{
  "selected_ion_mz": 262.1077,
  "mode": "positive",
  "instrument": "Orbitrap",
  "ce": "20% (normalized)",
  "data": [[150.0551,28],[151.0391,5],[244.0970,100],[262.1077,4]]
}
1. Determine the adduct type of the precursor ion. [M+H]+
2. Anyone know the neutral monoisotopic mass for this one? 261.1001
3. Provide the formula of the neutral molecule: C14H15NO4
4. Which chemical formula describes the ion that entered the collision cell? C14H16NO4+
5. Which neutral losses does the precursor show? H2O (water) to 244.0970
6. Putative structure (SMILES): COc1cc(NC(=O)C2CC=CC2)ccc1C(=O)O
7. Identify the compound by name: 4-(cyclopent-3-ene-1-amido)-2-methoxybenzoic acid
